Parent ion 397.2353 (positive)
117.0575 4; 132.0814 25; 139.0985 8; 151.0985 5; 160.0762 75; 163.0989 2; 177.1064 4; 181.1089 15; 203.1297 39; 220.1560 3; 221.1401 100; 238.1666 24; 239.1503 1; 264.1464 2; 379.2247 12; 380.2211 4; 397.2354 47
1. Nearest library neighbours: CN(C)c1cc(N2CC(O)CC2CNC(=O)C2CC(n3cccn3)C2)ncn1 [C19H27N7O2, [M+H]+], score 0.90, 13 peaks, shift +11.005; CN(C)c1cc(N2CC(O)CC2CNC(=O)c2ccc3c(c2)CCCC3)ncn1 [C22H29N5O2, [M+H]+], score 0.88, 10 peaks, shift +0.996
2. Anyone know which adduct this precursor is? [M+H]+
3. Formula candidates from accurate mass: C16H31F3N6S (-0.7 ppm), C21H28N6O2 (+1.6 ppm), C13H33ClN10S (-4.7 ppm), C14H33FN8S2 (+6.7 ppm); 56 CHNOPSFCl formulas within 10 ppm
4. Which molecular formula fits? C21H28N6O2
5. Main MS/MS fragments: 238.1666 C11H20N5O+; 221.1401 C11H17N4O+; 203.1297 C11H15N4+; 160.0762 C10H10NO+; 132.0814 C9H10N+
6. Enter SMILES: CN(C)c1cc(N2CC(O)CC2CNC(=O)c2cncc3c2CCCC3)ncn1
7. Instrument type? Bruker timsTOF Pro 2
8. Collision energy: 40 eV
9. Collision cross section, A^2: 203.8
